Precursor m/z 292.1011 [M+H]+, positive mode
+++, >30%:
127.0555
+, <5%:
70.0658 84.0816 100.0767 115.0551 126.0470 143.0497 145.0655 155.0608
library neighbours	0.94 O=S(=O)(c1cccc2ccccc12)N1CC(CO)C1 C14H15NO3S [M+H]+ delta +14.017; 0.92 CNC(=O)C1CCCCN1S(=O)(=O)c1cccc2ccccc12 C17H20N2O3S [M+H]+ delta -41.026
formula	C15H17NO3S
precursor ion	C15H18NO3S+
fragments	127.0555 C10H7+
rdbe	8
smiles	O=S(=O)(c1cccc2ccccc12)N1CCCC1CO
instrument	Bruker timsTOF Pro 2
collision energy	40 eV
ccs	158.6
